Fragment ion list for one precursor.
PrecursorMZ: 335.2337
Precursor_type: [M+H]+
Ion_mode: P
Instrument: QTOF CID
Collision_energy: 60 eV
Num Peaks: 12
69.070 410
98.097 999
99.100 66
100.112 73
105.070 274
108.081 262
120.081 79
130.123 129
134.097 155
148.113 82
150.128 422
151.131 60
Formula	C19H30N2O3
Groups	ester; amide; methoxy; secondary amine; benzene ring
Name	methyl 3,3-dimethyl-2-[({[2-methyl-6-(propan-2-yl)phenyl]carbamoyl}methyl)amino]butanoate
Smiles	COC(=O)C(NCC(=O)Nc1c(C)cccc1C(C)C)C(C)(C)C
